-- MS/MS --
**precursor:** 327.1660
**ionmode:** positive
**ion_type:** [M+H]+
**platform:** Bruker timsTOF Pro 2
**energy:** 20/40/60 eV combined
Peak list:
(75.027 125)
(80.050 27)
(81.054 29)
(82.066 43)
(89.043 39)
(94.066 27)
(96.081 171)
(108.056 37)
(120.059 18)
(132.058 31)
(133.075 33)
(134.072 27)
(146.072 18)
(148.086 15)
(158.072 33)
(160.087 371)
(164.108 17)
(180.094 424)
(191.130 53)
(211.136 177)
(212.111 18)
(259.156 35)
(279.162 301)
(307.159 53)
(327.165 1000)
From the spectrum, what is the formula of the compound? C15H23FN4OS. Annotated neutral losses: FH (hydrogen fluoride) to 307.159; CH4S (methanethiol) to 279.162. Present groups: amide, thioether, pyrrolidine, pyrimidine. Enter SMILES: CSC(C)CC(=O)N(C)CC1CC(F)CN1c1ccncn1. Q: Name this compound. N-{[(2S,4S)-4-fluoro-1-(pyrimidin-4-yl)pyrrolidin-2-yl]methyl}-N-methyl-3-(methylsulfanyl)butanamide.
